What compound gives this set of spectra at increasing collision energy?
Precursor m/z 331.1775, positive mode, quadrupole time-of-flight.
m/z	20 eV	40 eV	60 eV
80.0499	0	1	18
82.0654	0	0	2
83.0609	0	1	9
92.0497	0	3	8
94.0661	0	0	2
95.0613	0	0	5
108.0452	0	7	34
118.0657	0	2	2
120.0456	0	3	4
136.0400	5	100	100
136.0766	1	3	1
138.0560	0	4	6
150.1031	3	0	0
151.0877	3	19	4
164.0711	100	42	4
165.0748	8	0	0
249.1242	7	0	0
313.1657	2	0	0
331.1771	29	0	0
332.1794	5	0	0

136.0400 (C7H6NO2+) becomes the base peak at high energy, while 164.0711 (C9H10NO2+) holds that role at low energy.
Question: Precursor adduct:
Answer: [M+H]+
Question: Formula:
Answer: C17H22N4O3
Question: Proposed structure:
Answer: C1CC(NC(=O)c2ccc(C)nc2OCC)C(c2ccnn2C)O1
